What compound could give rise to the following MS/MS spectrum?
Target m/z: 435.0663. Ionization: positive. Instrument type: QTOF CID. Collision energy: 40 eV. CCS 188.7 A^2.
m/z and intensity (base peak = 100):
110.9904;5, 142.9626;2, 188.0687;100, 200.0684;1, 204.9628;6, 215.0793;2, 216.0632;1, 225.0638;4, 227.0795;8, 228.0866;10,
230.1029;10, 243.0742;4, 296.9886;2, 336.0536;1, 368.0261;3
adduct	[M+H]+
formula	C17H17F3N2O4S2
smiles	c1ccc(N2CCN(S(=O)(=O)c3ccsc3C(=O)OC)CC2)cc1C(F)(F)F
